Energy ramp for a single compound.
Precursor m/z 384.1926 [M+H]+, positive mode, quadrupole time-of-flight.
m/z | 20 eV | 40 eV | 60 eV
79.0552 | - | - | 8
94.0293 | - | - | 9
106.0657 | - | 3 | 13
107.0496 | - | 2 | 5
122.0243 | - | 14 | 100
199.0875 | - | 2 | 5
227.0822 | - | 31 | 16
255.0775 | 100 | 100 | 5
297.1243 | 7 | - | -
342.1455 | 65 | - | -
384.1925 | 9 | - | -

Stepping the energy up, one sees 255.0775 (C14H11N2O3+) lose its lead to 122.0243 (C6H4NO2+).
Fragments	342.1455 C18H20N3O4+; 255.0775 C14H11N2O3+; 227.0822 C13H11N2O2+; 122.0243 C6H4NO2+; 106.0657 C7H8N+
Formula	C21H25N3O4
Smiles	Cc1ccc(NC(=O)c2ccc(OC(C)C)nc2)cc1C(=O)N1CCOCC1
Name	N-[4-methyl-3-(morpholine-4-carbonyl)phenyl]-6-(propan-2-yloxy)pyridine-3-carboxamide
